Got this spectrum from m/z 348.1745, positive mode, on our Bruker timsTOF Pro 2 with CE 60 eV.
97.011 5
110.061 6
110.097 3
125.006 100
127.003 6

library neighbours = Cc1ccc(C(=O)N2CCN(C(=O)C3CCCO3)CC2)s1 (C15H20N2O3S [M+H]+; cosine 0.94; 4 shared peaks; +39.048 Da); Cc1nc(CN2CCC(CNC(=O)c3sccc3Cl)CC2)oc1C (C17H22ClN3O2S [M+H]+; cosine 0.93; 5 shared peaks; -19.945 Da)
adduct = [M+H]+
candidate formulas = C18H25N3O2S (+1.4 ppm), C15H24ClF2N5 (-4.6 ppm), C20H23F2NO2 (-7.1 ppm), C18H22FN3O3 (+7.8 ppm), C12H25ClF3N5O (-7.9 ppm); 51 CHNOPSFCl formulas within 10 ppm
formula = C18H25N3O2S
smiles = C1CN(Cc2nc(C)c(C)o2)CCC1CNC(=O)c1sccc1C
